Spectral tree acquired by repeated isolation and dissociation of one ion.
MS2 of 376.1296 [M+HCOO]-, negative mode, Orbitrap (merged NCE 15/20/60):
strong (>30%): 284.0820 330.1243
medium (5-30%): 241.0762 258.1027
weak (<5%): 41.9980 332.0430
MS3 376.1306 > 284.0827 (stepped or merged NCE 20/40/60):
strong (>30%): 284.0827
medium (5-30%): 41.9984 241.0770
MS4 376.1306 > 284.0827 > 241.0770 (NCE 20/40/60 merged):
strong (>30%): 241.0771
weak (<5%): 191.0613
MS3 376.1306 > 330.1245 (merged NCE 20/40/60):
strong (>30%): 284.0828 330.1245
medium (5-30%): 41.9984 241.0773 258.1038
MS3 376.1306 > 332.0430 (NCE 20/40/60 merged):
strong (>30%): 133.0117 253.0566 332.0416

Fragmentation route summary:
C21H18N3O4- -(C3H8O3)-> C18H10N3O- -(CHNO)-> C17H9N2-
C21H18N3O4- -(CH2O2)-> C20H16N3O2-
FORMULA	C20H17N3O2
SMILES	CCOC(=O)Nc1cccc(-c2nccc3c2[nH]c2ccccc23)c1
